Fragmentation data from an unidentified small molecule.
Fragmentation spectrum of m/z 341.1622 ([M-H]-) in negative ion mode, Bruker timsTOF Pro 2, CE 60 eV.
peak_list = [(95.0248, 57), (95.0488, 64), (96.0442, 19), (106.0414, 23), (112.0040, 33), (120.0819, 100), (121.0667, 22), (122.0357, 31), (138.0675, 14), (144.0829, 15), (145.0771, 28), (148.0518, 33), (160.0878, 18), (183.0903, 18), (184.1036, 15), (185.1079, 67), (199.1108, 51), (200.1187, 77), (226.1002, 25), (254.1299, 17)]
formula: C18H22N4O3
smiles: Cc1cc(C)cc(-n2nc(NC(=O)C3CCC(C(=O)O)N3)cc2C)c1
